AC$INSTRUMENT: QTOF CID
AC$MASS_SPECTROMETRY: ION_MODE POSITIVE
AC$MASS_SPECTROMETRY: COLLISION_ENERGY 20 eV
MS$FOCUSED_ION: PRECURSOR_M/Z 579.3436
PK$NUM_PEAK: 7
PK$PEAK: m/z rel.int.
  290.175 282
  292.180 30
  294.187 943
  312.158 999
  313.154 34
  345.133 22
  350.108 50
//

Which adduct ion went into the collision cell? [2M+H]+
What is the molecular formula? C17H23NO3
Identify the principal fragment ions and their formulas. 290.175 C17H24NO3+
